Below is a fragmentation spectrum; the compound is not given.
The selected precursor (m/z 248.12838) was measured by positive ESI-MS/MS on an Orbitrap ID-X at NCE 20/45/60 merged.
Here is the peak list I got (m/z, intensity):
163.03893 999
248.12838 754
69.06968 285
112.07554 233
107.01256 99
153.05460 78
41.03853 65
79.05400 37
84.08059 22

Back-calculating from [M+H]+, 248.12838 - 1.0073 yields a neutral mass of 247.1211 Da.
Of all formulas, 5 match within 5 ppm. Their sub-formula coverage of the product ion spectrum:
C14H17NO3 +1.1 ppm, 100%
C7H17N7OS -1.7 ppm, 95%
C12H19F2NS +1.9 ppm, 82%
C11H18FNO4 -3.6 ppm, 35%
Alternative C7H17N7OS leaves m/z 107.01256 unexplained; C14H17NO3 annotates it as C6H3O2+.
Formula C14H17NO3 matches the most product ion signal (+1.1 ppm, 7 rings plus double bonds).
Fragment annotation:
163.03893 C9H7O3+, loss of piperidine (C5H11N)
112.07554 C6H10NO+, loss of C8H8O2
107.01256 C6H3O2+, loss of C8H15NO
69.06968 C5H9+, loss of C9H9NO3
41.03853 C3H5+, loss of C11H13NO3
Q: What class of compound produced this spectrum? Piperidines / N-acylpiperidines
The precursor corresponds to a C14H17NO3 species with structure O=C(c1ccc2c(c1)OCCO2)N1CCCCC1.
